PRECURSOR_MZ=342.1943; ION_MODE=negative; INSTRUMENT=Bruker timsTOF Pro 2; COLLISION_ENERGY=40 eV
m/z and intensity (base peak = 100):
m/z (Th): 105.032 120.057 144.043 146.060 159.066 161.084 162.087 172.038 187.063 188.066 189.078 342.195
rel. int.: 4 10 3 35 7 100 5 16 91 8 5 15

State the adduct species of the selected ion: [M-H]-. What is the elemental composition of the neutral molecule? C18H25N5O2. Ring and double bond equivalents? 9. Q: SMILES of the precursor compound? Cc1nn(C)c2ncc(NC(=O)N3CCCC3C3CCOCC3)cc12.
